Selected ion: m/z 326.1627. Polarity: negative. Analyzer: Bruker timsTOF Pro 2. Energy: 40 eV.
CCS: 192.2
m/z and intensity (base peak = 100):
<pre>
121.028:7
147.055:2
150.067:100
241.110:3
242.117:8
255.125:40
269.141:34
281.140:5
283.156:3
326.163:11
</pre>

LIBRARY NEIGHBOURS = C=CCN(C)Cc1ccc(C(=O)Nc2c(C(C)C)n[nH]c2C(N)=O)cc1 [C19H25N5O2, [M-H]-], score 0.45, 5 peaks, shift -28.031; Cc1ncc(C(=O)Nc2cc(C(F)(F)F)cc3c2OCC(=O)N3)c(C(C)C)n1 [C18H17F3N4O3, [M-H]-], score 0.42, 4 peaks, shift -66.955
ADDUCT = [M-H]-
NEUTRAL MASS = 327.1695
FORMULA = C17H21N5O2
FRAGMENTS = 281.140 C16H17N4O-; 269.141 C15H17N4O-; 255.125 C14H15N4O-; 150.067 C7H8N3O-
SMILES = CCCc1cc(NC(=O)c2cccc(N3CCCNC3=O)c2)n[nH]1
